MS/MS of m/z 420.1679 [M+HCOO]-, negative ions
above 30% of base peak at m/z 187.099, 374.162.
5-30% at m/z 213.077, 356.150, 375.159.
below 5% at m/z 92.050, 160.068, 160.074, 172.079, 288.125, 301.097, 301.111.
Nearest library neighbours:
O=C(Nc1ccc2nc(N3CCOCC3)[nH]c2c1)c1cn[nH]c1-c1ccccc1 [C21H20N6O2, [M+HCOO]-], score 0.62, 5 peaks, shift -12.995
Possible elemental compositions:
C21H21N5O2 (+0.5 ppm), C15H27Cl2N7 (-2.1 ppm), C11H27F2N7OS2 (+2.8 ppm); 70 CHNOPSFCl formulas within 10 ppm
Formula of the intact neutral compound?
C21H21N5O2
Fragment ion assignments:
374.162 C21H20N5O2-; 213.077 C11H9N4O-; 187.099 C10H11N4-
SMILES:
C(=O)(Nc1ccc(C(=O)Nc2ccccc2-c2nc(CC)n[nH]2)cc1)C1CC1
Which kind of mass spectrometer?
Bruker timsTOF Pro 2
Energy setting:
stepped 20/40/60 eV
